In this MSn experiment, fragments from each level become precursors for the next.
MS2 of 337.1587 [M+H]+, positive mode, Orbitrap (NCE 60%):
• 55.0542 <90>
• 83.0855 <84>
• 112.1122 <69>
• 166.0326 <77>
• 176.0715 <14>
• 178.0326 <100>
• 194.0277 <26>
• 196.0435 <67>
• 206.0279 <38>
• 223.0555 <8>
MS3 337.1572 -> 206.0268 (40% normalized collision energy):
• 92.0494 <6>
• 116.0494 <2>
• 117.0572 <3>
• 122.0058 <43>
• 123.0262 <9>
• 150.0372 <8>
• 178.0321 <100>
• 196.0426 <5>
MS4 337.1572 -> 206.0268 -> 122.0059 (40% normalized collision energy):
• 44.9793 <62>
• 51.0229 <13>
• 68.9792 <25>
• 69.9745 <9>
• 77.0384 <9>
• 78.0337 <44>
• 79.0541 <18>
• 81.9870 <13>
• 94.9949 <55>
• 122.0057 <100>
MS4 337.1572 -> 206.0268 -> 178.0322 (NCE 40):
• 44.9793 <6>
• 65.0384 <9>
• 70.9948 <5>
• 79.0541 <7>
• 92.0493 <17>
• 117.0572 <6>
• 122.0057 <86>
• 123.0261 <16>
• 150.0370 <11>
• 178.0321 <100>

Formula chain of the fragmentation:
C17H25N2O3S+ -(C7H17NO)-> C10H8NO2S+ -(C4H4O2)-> C6H4NS+
C17H25N2O3S+ -(C7H17NO)-> C10H8NO2S+ -(CO)-> C9H8NOS+
Formula: C17H24N2O3S
Smiles: COC(=O)c1c(NC(=O)CNC2CCCCC2)sc2c1CCC2
Name: methyl 2-{[(cyclohexylamino)acetyl]amino}-5,6-dihydro-4H-cyclopenta[b]thiophene-3-carboxylate
